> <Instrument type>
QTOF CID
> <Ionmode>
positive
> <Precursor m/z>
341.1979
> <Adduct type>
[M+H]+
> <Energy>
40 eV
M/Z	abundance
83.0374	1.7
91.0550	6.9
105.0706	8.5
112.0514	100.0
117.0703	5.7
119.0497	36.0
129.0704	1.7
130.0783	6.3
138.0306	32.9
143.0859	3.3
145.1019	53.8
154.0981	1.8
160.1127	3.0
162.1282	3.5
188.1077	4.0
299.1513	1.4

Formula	C19H24N4O2
Smiles	Cc1ccccc1C1CCCN1C(=O)Nc1ccc(OC(C)C)nn1
